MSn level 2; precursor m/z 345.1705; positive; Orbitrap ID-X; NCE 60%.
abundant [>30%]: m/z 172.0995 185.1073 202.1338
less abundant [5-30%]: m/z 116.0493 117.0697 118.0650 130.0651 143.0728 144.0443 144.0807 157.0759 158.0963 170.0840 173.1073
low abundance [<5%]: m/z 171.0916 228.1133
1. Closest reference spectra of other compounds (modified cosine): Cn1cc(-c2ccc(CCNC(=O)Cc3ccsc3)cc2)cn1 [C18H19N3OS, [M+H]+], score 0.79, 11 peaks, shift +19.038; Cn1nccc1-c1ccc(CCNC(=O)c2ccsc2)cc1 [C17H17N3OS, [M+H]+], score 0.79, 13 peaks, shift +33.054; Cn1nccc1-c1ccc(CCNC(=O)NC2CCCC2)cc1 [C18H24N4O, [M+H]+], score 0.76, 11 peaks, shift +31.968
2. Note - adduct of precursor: [M+H]+
3. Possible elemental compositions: C11H18F2N10O (-0.3 ppm), C11H26F2N6S2 (+1.1 ppm), C21H20N4O (-1.4 ppm), C16H20F4N4 (+2.4 ppm), C14H17FN10 (+3.1 ppm); 27 CHNOPSFCl formulas within 5 ppm
4. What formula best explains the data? C21H20N4O
5. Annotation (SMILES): Cn1nccc1-c1ccc(CCNC(=O)c2cc3ccccc3[nH]2)cc1
